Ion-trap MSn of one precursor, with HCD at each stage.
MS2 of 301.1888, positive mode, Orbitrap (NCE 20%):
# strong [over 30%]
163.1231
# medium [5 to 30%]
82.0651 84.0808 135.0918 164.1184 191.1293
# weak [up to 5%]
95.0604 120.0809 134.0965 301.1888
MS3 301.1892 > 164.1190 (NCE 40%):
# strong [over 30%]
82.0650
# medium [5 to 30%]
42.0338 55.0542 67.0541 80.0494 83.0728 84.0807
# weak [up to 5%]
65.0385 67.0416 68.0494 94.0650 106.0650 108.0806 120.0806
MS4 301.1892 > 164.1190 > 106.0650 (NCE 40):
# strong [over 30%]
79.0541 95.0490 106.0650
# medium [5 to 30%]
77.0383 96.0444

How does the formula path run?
C14H21N8+ -(C5H7N5)-> C9H14N3+ -(C2H6N2)-> C7H8N+
ADDUCT	[M+H]+
FORMULA	C14H20N8
SMILES	c1c(C2CC2)nnn1C1CCN(Cc2nnnn2C2CC2)C1
